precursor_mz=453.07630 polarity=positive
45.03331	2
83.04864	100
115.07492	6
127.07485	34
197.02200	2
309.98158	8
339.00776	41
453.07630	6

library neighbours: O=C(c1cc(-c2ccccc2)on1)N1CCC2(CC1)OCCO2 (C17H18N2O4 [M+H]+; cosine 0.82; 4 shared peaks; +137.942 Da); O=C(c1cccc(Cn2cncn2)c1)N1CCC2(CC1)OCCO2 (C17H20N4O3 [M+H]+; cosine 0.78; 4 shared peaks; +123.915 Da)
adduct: [M+H]+
neutral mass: 452.0687
candidate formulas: C17H19F3N2O5S2 (+0.6 ppm), C16H18ClN8O2PS (-2.1 ppm), C18H21ClF3N2O2PS (-2.6 ppm), C24H13N4O4P (+3.5 ppm); 199 CHNOPSFCl formulas within 5 ppm
formula: C17H19F3N2O5S2
fragments: 339.00776 C11H10F3N2O3S2+, 309.98158 C10H7F3NO3S2+, 127.07485 C7H11O2+, 115.07492 C6H11O2+, 83.04864 C5H7O+
class: Organoheterocyclic compounds / Azaspirodecane derivatives
smiles: Cc1sc(C)c(S(=O)(=O)N2CCC3(CC2)OCCO3)c1-c1cc(C(F)(F)F)on1
instrument: Orbitrap ID-X
collision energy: 20% (normalized)
